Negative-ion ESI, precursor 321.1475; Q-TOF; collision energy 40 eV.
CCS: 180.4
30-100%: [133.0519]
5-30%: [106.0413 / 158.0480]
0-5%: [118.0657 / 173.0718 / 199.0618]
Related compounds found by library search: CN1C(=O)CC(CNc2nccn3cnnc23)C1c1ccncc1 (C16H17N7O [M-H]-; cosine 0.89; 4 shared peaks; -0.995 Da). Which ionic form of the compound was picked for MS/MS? [M-H]-. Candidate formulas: C14H27FN2OS2 (-0.3 ppm), C17H18N6O (+1.8 ppm), C16H28ClFOS (+4.5 ppm), C11H20F2N6O3 (-5.3 ppm), C19H24F2S (-5.9 ppm); 39 CHNOPSFCl formulas within 10 ppm. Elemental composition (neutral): C17H18N6O. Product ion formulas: 199.0618 C10H7N4O-; 133.0519 C6H5N4-; 106.0413 C5H4N3-. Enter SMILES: Cc1cc(C#N)nc(NCC2CC(=O)N(C)C2c2ccncc2)n1. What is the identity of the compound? 6-methyl-2-({[(2R,3S)-1-methyl-5-oxo-2-(pyridin-4-yl)pyrrolidin-3-yl]methyl}amino)pyrimidine-4-carbonitrile.
